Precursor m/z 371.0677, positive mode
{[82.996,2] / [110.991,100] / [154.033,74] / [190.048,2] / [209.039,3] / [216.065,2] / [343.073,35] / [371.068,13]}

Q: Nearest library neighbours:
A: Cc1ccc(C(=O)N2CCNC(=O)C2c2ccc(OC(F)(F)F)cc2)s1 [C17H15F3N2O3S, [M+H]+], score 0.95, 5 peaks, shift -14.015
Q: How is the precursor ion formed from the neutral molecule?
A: [M+H]+
Q: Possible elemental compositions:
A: C16H13F3N2O3S (+1.4 ppm), C12H17F6O2PS (+3.6 ppm), C14H21F2O3PS2 (-9.1 ppm); 179 CHNOPSFCl formulas within 10 ppm
Q: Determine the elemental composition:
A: C16H13F3N2O3S
Q: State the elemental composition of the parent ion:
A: C16H14F3N2O3S+
Q: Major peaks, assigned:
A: 343.073 C15H14F3N2O2S+
Q: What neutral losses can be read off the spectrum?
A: CO (carbon monoxide) to 343.073
Q: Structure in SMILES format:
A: O=C1NCCN(C(=O)c2cccs2)C1c1ccc(OC(F)(F)F)cc1
Q: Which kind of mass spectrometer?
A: Bruker timsTOF Pro 2
Q: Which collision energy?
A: 20/40/60 eV combined
Q: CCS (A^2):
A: 181.0
